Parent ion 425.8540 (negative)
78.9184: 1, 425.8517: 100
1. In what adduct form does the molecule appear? [M-H]-
2. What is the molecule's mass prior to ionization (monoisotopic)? 426.8610
3. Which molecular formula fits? C15H8Br2ClNO2
4. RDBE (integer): 11
5. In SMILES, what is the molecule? O=C1Nc2ccc(Cl)cc2C1=Cc1cc(Br)c(O)c(Br)c1
6. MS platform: Orbitrap ID-X
7. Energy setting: 20% (normalized)
